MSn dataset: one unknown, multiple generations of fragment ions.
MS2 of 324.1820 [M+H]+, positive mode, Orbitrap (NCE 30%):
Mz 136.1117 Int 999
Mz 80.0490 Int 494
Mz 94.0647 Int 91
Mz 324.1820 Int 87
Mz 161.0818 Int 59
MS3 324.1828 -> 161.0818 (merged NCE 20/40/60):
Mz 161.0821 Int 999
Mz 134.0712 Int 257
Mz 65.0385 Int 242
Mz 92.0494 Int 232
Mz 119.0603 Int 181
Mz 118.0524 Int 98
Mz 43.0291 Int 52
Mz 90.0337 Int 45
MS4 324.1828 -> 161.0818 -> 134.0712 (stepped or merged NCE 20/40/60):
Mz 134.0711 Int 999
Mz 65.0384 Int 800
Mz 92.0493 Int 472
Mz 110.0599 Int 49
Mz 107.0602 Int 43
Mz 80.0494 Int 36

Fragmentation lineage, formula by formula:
C18H22N5O+ -(C10H13NO)-> C8H9N4+ -(CHN)-> C7H8N3+
Provide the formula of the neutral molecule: C18H21N5O
Structure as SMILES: CC(C)CC(C(=O)Nc1cccc(-c2ncn[nH]2)c1)n1cccc1
